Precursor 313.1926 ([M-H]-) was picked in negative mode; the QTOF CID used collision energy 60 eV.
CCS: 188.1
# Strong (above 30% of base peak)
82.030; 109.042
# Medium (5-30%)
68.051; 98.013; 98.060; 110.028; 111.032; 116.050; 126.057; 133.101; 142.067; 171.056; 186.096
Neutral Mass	314.1994
Candidate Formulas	C11H28ClFN6O (+0.5 ppm), C19H26N2O2 (+1.4 ppm), C16H27FN2O3 (-2.2 ppm); 18 CHNOPSFCl formulas within 10 ppm
Formula	C19H26N2O2
Rdbe	8
Smiles	CC(C)Cc1ccc(C(NC(=O)C2CCC(=O)N2)C2CC2)cc1
Name	N-{cyclopropyl[4-(2-methylpropyl)phenyl]methyl}-5-oxopyrrolidine-2-carboxamide
